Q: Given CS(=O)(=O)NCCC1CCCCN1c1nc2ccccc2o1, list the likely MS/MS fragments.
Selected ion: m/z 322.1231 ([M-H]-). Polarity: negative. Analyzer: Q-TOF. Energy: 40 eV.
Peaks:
│ peak_mz │ norm. int. │
│ 78.986 │ 3 │
│ 93.997 │ 3 │
│ 132.034 │ 100 │
│ 215.120 │ 8 │
│ 244.146 │ 22 │
CCS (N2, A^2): 183.4
